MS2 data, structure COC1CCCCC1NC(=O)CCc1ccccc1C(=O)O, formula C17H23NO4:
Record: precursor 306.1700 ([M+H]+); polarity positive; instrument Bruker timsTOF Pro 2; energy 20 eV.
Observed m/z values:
256.134:100 98.097:25 274.144:23 176.071:21 130.123:16 306.171:14 177.059:11 159.045:9 81.071:6 149.060:6 113.097:4 288.160:3 131.050:2
